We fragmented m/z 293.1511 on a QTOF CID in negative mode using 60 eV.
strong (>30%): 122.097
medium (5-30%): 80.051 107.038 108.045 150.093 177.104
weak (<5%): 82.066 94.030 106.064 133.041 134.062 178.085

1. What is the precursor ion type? [M-H]-
2. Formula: C15H22N2O4
3. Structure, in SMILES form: CC(C)Cc1cc(C(=O)NC(C(=O)O)C(C)C)cc(O)n1
